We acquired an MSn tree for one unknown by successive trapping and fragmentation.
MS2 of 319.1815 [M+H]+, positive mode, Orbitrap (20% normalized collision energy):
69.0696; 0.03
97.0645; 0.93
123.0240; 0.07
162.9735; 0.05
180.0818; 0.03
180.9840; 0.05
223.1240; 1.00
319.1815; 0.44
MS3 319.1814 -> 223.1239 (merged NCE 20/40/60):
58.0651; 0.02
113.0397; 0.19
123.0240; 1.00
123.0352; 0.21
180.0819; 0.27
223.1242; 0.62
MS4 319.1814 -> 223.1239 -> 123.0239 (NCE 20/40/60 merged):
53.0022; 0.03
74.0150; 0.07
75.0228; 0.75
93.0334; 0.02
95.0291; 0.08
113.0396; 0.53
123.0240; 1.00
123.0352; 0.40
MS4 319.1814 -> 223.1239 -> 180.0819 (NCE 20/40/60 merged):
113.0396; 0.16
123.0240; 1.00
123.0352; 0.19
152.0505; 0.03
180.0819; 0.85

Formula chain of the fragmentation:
C18H24FN2O2+ -(C6H8O)-> C12H16FN2O+ -(C5H12N2)-> C7H4FO+
C18H24FN2O2+ -(C6H8O)-> C12H16FN2O+ -(C2H5N)-> C10H11FNO+
Give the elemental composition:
C18H23FN2O2
Give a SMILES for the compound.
C1C(C(=O)N2CCCN(C(=O)c3ccc(F)cc3)CC2)C1(C)C
